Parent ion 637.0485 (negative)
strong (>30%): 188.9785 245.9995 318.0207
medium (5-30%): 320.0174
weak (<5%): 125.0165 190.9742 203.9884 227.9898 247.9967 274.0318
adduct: [2M-H]-
formula: C12H14ClNO5S
fragments: 318.0207 C12H13ClNO5S-, 274.0318 C11H13ClNO3S-, 245.9995 C9H9ClNO3S-, 188.9785 C7H6ClO2S-, 125.0165 C7H6Cl-
rdbe: 6
smiles: Cc1c(Cl)cc(C(=O)O)cc1S(=O)(=O)N1CCC1CO
instrument: Bruker timsTOF Pro 2
collision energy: stepped 20/40/60 eV
ccs: 230.9
